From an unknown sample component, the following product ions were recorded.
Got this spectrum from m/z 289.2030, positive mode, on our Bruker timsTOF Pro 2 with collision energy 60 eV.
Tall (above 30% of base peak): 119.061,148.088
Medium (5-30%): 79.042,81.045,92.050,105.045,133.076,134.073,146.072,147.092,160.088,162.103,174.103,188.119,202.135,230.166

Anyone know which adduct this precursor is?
[M+H]+
Proposed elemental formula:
C16H24N4O
Output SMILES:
CC(=O)NC(C)C1CCN(c2ccnc(C3CC3)n2)CC1
Title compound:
N-{1-[1-(2-cyclopropylpyrimidin-4-yl)piperidin-4-yl]ethyl}acetamide
